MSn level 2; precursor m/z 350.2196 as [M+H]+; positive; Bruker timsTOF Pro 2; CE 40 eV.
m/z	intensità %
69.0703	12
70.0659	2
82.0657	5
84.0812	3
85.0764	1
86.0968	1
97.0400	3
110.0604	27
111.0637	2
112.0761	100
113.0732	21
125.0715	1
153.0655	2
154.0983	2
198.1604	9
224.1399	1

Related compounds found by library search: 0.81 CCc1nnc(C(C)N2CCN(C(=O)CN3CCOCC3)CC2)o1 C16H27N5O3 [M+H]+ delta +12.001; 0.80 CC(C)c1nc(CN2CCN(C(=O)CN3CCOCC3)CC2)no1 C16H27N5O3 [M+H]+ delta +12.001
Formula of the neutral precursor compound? C17H27N5O3
Assign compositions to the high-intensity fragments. 198.1604 C10H20N3O+; 112.0761 C6H10NO+; 110.0604 C6H8NO+; 82.0657 C5H8N+; 69.0703 C5H9+
Which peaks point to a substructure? 84.0812 = tetrahydropyridinium (piperidine type)
Anyone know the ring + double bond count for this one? 7
In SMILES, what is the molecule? CCc1ncc(CNC(=O)N2CCN(C(=O)N3CCCCC3)CC2)o1
